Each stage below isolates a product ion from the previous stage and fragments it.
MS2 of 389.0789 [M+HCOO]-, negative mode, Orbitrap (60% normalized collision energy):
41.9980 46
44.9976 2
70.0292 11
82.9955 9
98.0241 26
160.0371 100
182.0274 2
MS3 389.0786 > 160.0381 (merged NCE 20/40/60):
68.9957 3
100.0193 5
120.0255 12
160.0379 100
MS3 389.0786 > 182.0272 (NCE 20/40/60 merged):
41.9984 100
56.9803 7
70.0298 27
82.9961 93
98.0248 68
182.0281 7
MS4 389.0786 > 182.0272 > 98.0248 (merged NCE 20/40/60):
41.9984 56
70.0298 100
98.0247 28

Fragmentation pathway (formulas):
C16H16F3N2O4S- -(C9H11NO4S)-> C7H5F3N-
{"formula": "C15H15F3N2O2S", "smiles": "CC(O)(CNC(=O)Nc1cccc(C(F)(F)F)c1)c1cccs1"}
